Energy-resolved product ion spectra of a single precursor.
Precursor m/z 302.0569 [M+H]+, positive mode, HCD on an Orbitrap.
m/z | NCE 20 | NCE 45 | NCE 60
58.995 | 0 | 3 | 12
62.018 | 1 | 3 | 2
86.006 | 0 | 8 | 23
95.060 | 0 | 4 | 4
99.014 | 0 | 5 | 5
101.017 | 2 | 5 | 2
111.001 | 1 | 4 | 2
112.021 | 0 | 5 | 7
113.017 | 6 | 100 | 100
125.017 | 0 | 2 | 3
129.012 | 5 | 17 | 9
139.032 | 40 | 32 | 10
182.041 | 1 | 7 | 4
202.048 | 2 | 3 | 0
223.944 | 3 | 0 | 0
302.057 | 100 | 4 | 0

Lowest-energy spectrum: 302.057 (C12H11F3N3OS+) on top. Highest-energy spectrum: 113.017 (C4H5N2S+) on top.
Q: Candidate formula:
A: C12H10F3N3OS
Q: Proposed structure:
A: FC(F)(F)c1cc(OC2CN(c3nccs3)C2)ccn1
